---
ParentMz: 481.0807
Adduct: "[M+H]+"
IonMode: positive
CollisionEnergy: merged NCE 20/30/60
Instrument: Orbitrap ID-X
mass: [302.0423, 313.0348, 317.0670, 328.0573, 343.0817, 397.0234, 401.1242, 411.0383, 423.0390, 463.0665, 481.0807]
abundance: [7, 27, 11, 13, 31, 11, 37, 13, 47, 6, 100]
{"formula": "C21H20O11S", "smiles": "COc1c2c(c(O)c3c(=O)c4c(OC)c(OS(=O)(=O)O)ccc4oc13)C1CCCC(C)(O2)O1"}
